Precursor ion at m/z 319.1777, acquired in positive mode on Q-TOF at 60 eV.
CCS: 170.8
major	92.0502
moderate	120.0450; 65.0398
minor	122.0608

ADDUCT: [M+H]+
FORMULA: C16H22N4O3
GROUPS: amide, methoxy, urea, pyridine, piperidine
SMILES: C1CN(C(=O)c2cccnc2C)CC2NC(=O)N(CCOC)C12
NAME: (3aR,7aS)-1-(2-methoxyethyl)-5-(2-methylpyridine-3-carbonyl)-octahydro-1H-imidazo[4,5-c]pyridin-2-one
